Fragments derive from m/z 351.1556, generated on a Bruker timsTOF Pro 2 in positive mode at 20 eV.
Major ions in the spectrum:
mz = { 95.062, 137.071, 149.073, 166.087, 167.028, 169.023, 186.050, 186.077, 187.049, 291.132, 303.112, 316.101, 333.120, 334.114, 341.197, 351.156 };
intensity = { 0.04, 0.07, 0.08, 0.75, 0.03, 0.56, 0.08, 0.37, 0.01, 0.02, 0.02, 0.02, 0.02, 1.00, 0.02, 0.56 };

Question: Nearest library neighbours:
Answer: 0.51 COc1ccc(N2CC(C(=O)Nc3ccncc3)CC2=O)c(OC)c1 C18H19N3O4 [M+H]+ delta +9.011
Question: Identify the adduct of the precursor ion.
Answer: [M+H]+
Question: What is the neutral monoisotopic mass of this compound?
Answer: 350.1478
Question: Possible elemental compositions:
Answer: C13H18F4N6O (+1.4 ppm), C17H22N2O6 (+1.5 ppm), C20H21F3O2 (-3.0 ppm), C16H31O2PS2 (-5.7 ppm), C23H23FS (-6.1 ppm); 73 CHNOPSFCl formulas within 10 ppm
Question: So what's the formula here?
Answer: C17H22N2O6
Question: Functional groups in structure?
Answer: carboxylic acid; amide; lactam; methoxy; benzene ring
Question: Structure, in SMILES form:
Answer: COc1cc(OC)cc(N2CC(C(=O)N(C)CCC(=O)O)CC2=O)c1
